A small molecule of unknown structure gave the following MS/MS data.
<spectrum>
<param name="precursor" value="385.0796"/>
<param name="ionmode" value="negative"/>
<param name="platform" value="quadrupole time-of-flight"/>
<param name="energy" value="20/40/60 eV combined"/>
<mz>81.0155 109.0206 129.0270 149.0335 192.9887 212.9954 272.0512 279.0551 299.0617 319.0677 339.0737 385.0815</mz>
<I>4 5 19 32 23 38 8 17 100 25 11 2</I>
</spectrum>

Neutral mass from [M+HCOO]-: 385.0796 - 44.9982 = 340.0814 Da.
10 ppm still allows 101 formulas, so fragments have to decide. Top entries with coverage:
C16H18ClFN2OS +0.5 ppm, 100%
C11H15F3N4O3S -0.9 ppm, 100%
C14H20ClF2O3P +2.2 ppm, 100%
C14H14F2N4O2S +2.5 ppm, 100%
C14H17FN4OS2 -4.1 ppm, 100%
Fragments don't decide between C11H15F3N4O3S and C14H20ClF2O3P here. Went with C11H15F3N4O3S (-0.9 ppm, RDBE 5).
Diagnostic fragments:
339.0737 C11H14F3N4O3S-, loss of formic acid from the adduct (CH2O2)
319.0677 C11H13F2N4O3S-, loss of CH3FO2
299.0617 C11H12FN4O3S-, loss of CH4F2O2
272.0512 C10H11FN3O3S-, loss of C2H5F2NO2
192.9887 C5H3F2N2O2S-, loss of C7H13FN2O3
149.0335 C5H4F3N2-, loss of C7H12N2O5S
129.0270 C5H3F2N2-, loss of C7H13FN2O5S
109.0206 C5H2FN2-, loss of C7H14F2N2O5S
Substructure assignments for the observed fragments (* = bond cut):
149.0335 *c1cnn(CC(F)(F)F)c1
Output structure CCC1C(=O)NCCN1S(=O)(=O)c1cnn(CC(F)(F)F)c1, formula C11H15F3N4O3S.
Note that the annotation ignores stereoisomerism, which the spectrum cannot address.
